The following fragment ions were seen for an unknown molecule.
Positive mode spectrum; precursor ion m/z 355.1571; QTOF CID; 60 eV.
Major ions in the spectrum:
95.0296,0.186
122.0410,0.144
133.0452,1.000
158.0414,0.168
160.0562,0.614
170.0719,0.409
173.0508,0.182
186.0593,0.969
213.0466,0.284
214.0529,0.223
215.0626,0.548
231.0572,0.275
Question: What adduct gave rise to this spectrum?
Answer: [M+H]+
Question: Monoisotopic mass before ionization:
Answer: 354.1492
Question: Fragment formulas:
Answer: 160.0562 C10H7FN+; 158.0414 C10H5FN+; 95.0296 C6H4F+
Question: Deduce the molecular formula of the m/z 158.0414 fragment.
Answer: C10H5FN+
Question: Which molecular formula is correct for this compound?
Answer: C19H19FN4O2
Question: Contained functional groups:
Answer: tertiary amine; benzene ring; pyridine; aryl fluoride
Question: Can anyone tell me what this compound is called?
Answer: [(1-{3-[6-(4-fluorophenoxy)pyridin-3-yl]-1,2,4-oxadiazol-5-yl}cyclopropyl)methyl]dimethylamine
Question: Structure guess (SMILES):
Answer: CN(C)CC1(c2nc(-c3ccc(Oc4ccc(F)cc4)nc3)no2)CC1
